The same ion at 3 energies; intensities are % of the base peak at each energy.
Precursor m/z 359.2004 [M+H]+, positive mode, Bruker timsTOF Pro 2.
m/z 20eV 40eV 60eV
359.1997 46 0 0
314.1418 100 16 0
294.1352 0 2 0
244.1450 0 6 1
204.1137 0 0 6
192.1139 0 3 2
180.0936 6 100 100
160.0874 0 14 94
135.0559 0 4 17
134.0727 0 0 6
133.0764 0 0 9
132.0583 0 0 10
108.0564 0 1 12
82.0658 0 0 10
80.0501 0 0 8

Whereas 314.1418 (C16H17FN5O+) is the most intense fragment under gentle conditions, 180.0936 (C9H11FN3+) prevails under harsh ones.
1. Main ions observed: 314.1418 C16H17FN5O+, 180.0936 C9H11FN3+, 160.0874 C9H10N3+, 135.0559 C7H7N2O+, 82.0658 C5H8N+
2. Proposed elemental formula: C18H23FN6O
3. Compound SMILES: FC1CC(CN(C)c2ccc(C(=O)N(C)C)cn2)N(c2ccncn2)C1
